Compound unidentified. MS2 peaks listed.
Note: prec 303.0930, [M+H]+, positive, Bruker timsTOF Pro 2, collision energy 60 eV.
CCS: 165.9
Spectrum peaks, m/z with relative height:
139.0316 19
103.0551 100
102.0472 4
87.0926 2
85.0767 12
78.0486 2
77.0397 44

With [M+H]+ as the ion type, we get M = 303.0930 - 1.0073 = 302.0857.
Candidates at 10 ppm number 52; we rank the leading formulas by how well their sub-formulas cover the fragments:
C13H19ClN2O2S +0.5 ppm, 100%
C19H11FN2O +0.6 ppm, 100%
C16H12F2N2O2 -3.2 ppm, 100%
C11H18N4O2S2 -4.6 ppm, 100%
Candidates C13H19ClN2O2S and C19H11FN2O share identical fragment coverage; final call C13H19ClN2O2S (+0.5 ppm, RDBE 5).
Fragments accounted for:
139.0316 C8H8Cl+, loss of C5H12N2O2S
103.0551 C8H7+, loss of C5H13ClN2O2S
102.0472 C8H6+, loss of C5H14ClN2O2S
85.0767 C4H9N2+, loss of C9H11ClO2S
77.0397 C6H5+, loss of C7H15ClN2O2S; phenyl
Substructures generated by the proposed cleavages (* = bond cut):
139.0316 *C(C)c1cccc(Cl)c1
103.0551 *c1cccc(C(*)C)c1
102.0472 *c1cccc(C(*)C)c1
85.0767 *N1CCN(*)CC1
Structure: CC(c1cccc(Cl)c1)N1CCN(S(C)(=O)=O)CC1 (C13H19ClN2O2S).
